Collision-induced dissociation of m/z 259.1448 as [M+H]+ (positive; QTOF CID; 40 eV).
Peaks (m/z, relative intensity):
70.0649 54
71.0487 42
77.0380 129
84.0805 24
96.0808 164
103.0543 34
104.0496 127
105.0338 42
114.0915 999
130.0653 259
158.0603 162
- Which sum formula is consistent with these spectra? C15H18N2O2
- Contained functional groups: alcohol, tertiary amine, benzene ring, piperidine
- Molecule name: 1-[(3-phenyl-1,2-oxazol-5-yl)methyl]piperidin-4-ol
- Structure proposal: OC1CCN(Cc2cc(-c3ccccc3)no2)CC1
